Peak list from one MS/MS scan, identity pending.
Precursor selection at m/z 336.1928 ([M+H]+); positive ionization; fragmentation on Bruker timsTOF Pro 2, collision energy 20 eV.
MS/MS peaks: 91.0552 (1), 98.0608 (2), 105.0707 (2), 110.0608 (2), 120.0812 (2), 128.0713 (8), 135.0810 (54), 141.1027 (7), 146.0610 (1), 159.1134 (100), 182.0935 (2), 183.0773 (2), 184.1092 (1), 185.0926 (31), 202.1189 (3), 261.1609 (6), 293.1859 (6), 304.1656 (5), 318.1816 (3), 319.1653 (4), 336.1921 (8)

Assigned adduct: [M+H]+. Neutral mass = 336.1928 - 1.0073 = 335.1855 Da.
28 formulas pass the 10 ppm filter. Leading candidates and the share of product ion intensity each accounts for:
C10H25N9O2S +1.0 ppm, 99%
C17H25N3O4 +3.0 ppm, 100%
C11H26N7O3P +6.1 ppm, 99%
C10H22FN9O3 +7.6 ppm, 100%
Tied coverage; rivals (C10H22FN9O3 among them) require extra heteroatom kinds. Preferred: C17H25N3O4, +3.0 ppm, RDBE 7.
Explaining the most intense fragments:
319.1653 C17H23N2O4+, loss of ammonia (H3N)
318.1816 C17H24N3O3+, loss of water (H2O)
304.1656 C16H22N3O3+, loss of methanol (CH4O)
261.1609 C15H21N2O2+, loss of C2H5NO2
185.0926 C8H13N2O3+, loss of C9H13NO
159.1134 C7H15N2O2+, loss of C10H11NO2
141.1027 C7H13N2O+, loss of C10H13NO3
135.0810 C9H11O+, loss of C8H15N3O3
128.0713 C6H10NO2+, loss of C11H16N2O2
Spectrum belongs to rac-(3R,4S)-3-hydroxy-N-{[4-(methoxymethyl)phenyl]methyl}-4-[(methylcarbamoyl)methyl]pyrrolidine-1-carboxamide (C17H25N3O4); structure given as CNC(=O)CC1CN(C(=O)NCc2ccc(COC)cc2)CC1O.
